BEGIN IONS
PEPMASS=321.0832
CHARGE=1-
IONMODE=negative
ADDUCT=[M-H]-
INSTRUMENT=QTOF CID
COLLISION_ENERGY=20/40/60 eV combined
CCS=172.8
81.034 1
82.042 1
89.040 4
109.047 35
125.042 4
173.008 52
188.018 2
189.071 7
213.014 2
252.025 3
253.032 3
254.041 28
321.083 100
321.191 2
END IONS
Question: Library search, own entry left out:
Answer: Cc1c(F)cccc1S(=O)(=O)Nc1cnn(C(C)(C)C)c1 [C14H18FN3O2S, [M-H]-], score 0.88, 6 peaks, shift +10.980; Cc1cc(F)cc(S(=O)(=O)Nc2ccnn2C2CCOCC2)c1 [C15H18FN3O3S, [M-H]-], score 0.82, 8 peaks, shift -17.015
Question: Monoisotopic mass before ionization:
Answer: 322.0900
Question: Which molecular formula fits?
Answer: C14H15FN4O2S
Question: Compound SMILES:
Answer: Cc1cc(F)cc(S(=O)(=O)Nc2ccn(CCCC#N)n2)c1
Question: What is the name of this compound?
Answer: N-[1-(3-cyanopropyl)-1H-pyrazol-3-yl]-3-fluoro-5-methylbenzene-1-sulfonamide
